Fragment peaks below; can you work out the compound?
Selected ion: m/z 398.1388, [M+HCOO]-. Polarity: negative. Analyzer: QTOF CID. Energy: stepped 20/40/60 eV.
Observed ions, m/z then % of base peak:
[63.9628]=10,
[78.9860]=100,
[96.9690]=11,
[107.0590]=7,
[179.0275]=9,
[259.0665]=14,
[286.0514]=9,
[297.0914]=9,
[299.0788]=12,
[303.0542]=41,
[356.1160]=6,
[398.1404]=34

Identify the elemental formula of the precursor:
C17H24N3O6S-
Peak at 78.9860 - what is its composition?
CH3O2S-
Molecular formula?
C16H23N3O4S
DBE:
7
Elucidated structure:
Cc1ccccc1N(CC(=O)N1CCC(C(N)=O)CC1)S(C)(=O)=O
